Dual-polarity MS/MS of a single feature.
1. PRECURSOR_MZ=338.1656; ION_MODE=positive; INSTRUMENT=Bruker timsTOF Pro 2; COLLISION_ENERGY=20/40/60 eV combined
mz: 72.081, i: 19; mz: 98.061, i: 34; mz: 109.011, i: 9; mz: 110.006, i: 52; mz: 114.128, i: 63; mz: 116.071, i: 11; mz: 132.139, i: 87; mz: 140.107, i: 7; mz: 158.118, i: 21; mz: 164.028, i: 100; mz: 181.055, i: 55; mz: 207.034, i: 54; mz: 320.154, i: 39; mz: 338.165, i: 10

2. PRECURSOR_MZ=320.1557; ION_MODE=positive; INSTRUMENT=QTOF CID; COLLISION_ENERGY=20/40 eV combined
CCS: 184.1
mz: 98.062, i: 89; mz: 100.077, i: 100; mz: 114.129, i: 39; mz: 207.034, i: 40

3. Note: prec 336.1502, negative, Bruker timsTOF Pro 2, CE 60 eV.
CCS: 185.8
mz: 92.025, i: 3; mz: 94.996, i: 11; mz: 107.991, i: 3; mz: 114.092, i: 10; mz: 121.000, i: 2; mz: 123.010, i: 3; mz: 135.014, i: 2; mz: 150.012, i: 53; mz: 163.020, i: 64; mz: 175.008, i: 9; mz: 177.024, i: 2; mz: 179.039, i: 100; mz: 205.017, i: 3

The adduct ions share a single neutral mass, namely 337.1583 from 338.1656 as [M+H]+, 337.1590 from 320.1557 as [M+H-H2O]+, 337.1575 from 336.1502 as [M-H]-.
formula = C15H23N5O2S
fragments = from the [M+H-H2O]+ precursor, 207.034 C8H7N4OS+, 114.129 C7H16N+, 100.077 C5H10NO+, 98.062 C5H8NO+
smiles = CC(C)N(CC(C)(C)O)C(=O)NCc1nc(-c2cccs2)n[nH]1
name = 3-(2-hydroxy-2-methylpropyl)-3-(propan-2-yl)-1-{[3-(thiophen-2-yl)-1H-1,2,4-triazol-5-yl]methyl}urea
